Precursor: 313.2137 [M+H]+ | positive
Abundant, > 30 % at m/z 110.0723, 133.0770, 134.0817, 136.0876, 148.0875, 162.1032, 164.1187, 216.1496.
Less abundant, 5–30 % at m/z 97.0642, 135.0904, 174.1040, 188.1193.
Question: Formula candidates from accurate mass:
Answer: C17H24N6 (+0.6 ppm), C14H25FN6O (-3.1 ppm), C13H30ClFN4O (-8.9 ppm); 17 CHNOPSFCl formulas within 10 ppm
Question: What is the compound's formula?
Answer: C17H24N6
Question: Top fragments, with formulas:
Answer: 162.1032 C9H12N3+; 133.0770 C8H9N2+; 110.0723 C5H8N3+
Question: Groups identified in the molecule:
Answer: piperidine; pyrimidine
Question: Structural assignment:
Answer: Cc1cc(N2CCC(Cc3nncn3C)CC2)nc(C2CC2)n1
Question: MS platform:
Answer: Bruker timsTOF Pro 2
Question: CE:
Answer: 60 eV
Question: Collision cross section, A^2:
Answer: 171.8
